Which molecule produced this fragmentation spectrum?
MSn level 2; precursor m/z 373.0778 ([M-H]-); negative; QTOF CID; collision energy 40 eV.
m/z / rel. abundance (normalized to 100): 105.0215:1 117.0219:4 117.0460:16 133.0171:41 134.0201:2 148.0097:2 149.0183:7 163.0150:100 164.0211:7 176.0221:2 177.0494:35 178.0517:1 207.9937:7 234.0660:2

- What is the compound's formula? C17H15FN4O3S
- Tentative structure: CCn1c(SCC(=O)Nc2cc([N+](=O)[O-])ccc2F)nc2ccccc21
